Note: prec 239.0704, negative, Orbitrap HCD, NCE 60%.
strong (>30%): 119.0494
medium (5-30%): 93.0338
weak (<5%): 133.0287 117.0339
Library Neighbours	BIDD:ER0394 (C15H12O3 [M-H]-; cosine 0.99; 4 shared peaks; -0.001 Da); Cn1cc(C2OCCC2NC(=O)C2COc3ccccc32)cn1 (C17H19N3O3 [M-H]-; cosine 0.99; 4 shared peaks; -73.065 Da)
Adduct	[M-H]-
Candidate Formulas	C10H12F4O2 (+1.4 ppm), C15H12O3 (-4.0 ppm), C8H17FN2OS2 (+4.3 ppm); 10 CHNOPSFCl formulas within 5 ppm
Formula	C15H12O3
Smiles	c1ccccc1C1(O)CC(=O)c2ccccc2O1
Name	2-hydroxyflavanone
